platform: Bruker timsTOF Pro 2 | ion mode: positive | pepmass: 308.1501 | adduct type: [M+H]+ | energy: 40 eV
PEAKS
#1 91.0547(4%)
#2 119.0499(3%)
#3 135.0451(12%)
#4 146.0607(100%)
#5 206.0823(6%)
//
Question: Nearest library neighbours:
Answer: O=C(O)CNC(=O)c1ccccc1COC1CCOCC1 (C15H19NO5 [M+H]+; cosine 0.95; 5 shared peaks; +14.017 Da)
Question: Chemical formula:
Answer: C16H21NO5
Question: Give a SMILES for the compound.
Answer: O=C(NCCC(=O)O)c1ccccc1COC1CCOCC1
Question: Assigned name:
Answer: 3-({2-[(oxan-4-yloxy)methyl]phenyl}formamido)propanoic acid
